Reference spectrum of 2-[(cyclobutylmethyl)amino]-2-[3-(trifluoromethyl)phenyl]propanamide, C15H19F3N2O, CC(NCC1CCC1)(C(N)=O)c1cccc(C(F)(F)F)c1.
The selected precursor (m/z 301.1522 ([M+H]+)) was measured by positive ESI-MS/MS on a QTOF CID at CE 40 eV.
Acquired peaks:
171.0421:8 188.0691:100 196.0574:10 216.0634:3 256.1304:4
